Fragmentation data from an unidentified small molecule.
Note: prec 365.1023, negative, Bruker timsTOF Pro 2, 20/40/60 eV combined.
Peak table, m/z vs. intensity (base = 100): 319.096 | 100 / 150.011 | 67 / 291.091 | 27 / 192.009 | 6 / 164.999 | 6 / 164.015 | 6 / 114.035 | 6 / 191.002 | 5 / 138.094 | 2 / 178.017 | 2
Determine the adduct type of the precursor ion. [M+HCOO]-. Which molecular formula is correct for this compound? C15H17ClN4O2. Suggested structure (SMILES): CCC1(NC(=O)c2cn(-c3ccc(Cl)cc3)nn2)CCOC1.
